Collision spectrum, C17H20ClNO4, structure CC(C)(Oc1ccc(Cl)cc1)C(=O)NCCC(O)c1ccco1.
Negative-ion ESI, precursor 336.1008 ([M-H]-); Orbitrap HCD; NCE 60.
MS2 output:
MINOR, 0-5%: 41.9980 [CNO-]; 57.0340 [C3H5O-]
MODERATE, 5-30%: 41.0027 [C2HO-]; 43.0184 [C2H3O-]; 67.0183 [C4H3O-]; 84.0448 [C4H6NO-]; 103.0394
MAJOR, 30-100%: 126.0108; 126.9949
